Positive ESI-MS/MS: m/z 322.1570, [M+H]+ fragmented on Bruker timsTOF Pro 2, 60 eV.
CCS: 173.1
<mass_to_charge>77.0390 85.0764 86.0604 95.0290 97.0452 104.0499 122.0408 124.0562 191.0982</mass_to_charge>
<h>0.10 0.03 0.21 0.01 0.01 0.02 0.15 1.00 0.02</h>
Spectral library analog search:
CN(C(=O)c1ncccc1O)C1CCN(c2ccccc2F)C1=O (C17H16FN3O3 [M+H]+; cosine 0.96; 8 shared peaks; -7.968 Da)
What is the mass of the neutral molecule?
321.1489
Based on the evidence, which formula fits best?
C16H20FN3O3
Which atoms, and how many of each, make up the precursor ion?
C16H21FN3O3+
Which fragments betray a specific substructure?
77.0390 = phenyl
Can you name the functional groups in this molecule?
amide; lactam; secondary amine; benzene ring; morpholine; aryl fluoride
Connectivity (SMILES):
CN(C(=O)C1CNCCO1)C1CCN(c2ccccc2F)C1=O
Proposed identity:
N-[1-(2-fluorophenyl)-2-oxopyrrolidin-3-yl]-N-methylmorpholine-2-carboxamide
